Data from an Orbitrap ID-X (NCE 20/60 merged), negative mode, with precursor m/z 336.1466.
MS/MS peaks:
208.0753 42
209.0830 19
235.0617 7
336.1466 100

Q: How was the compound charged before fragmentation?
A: [M-H]-
Q: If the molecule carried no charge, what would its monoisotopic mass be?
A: 337.1539
Q: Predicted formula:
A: C18H19N5O2
Q: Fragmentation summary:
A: 235.0617 C13H7N4O-; 209.0830 C12H9N4-; 208.0753 C12H8N4-
Q: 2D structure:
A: NC1(C(=O)Nc2ccc3nc(-c4ccccn4)[nH]c3c2)CCOCC1
